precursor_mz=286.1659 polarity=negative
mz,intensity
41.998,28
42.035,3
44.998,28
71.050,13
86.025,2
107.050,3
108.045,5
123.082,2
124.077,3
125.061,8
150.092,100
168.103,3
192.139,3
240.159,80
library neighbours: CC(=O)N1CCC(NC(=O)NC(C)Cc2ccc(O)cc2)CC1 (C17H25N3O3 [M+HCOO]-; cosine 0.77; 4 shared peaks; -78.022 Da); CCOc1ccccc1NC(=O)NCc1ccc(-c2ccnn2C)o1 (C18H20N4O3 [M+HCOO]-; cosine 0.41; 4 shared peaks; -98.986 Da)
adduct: [M+HCOO]-
formula: C13H23NO3
smiles: CC=CC=C(C)C(=O)NC(CO)C(C)(O)CC
instrument: Orbitrap ID-X, MSn scans merged into one pseudo-MS2
collision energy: merged NCE 15/20/40/60
